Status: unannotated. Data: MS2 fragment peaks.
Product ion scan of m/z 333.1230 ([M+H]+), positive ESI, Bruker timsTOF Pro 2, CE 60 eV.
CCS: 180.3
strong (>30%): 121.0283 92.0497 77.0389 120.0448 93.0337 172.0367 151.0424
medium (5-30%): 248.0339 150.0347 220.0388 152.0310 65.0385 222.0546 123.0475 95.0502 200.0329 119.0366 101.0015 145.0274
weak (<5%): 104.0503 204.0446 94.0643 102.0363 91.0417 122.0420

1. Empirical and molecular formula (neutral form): C15H16F4N2O2
2. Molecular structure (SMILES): O=C(NC1CCCC1)c1ccc(NC(=O)C(F)C(F)(F)F)cc1
